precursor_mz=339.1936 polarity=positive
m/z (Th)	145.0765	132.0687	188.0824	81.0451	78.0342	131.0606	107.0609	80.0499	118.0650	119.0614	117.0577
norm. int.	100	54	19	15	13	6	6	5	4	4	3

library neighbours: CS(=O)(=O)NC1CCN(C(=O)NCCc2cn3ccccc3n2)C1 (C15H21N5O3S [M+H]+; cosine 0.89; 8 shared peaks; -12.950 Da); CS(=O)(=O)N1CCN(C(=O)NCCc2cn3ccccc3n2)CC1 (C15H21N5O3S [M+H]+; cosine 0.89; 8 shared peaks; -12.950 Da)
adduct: [M+H]+
candidate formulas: C20H25F3O (+1.7 ppm), C18H22N6O (+2.4 ppm), C17H27ClN4O (-3.0 ppm), C16H32FO2PS (+5.5 ppm), C15H32ClN2O2P (-7.9 ppm); 35 CHNOPSFCl formulas within 10 ppm
formula: C18H22N6O
precursor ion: C18H23N6O+
fragments: 188.0824 C10H10N3O+, 145.0765 C9H9N2+, 132.0687 C8H8N2+
smiles: O=C(NCCc1cn2ccccc2n1)N1CCCCC1c1cn[nH]c1
name: N-(2-{imidazo[1,2-a]pyridin-2-yl}ethyl)-2-(1H-pyrazol-4-yl)piperidine-1-carboxamide
instrument: Bruker timsTOF Pro 2
collision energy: 60 eV
ccs: 181.2
